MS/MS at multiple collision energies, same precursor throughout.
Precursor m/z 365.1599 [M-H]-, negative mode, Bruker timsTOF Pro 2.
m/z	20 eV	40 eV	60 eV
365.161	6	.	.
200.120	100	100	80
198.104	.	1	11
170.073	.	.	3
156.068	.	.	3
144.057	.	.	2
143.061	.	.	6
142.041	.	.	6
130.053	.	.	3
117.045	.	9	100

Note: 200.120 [C12H14N3-] is the top peak at low CE, replaced by 117.045 [C7H5N2-] once the energy is high.
FORMULA: C18H21F3N4O
SMILES: C1CCN(C(=O)NC2CC(C(F)(F)F)C2)C(c2nc3ccccc3[nH]2)C1
NAME: 2-(1H-1,3-benzodiazol-2-yl)-N-[3-(trifluoromethyl)cyclobutyl]piperidine-1-carboxamide
